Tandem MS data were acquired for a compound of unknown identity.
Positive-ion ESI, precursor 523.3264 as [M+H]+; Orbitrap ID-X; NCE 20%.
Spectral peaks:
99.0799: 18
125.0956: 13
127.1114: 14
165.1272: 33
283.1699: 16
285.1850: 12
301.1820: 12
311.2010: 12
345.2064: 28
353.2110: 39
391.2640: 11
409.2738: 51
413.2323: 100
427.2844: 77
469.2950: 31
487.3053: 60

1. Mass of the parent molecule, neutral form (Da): 522.3193
2. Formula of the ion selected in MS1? C29H47O8+
3. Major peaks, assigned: 487.3053 C29H43O6+, 427.2844 C27H39O4+, 413.2323 C25H33O5+, 409.2738 C27H37O3+, 353.2110 C23H29O3+
4. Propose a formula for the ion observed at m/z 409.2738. C27H37O3+
5. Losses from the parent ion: H4O2 (two waters) to 487.3053
6. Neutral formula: C29H46O8
7. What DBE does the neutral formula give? 7
8. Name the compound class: Lipids and lipid-like molecules / Steroids and steroid derivatives
9. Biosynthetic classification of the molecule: Terpenoids > Steroids > Ecdysteroids
10. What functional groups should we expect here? ester, ketone, alcohol, steroid-type tetracycle
11. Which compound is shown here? 2-O-Acetyl-20-hydroxyecdysone
12. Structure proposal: CC(=O)OC1CC2(C)C(CC1O)C(=O)C=C1C2CCC2(C)C(C(C)(O)C(O)CCC(C)(C)O)CCC12O
13. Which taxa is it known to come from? Rhaponticum carthamoides
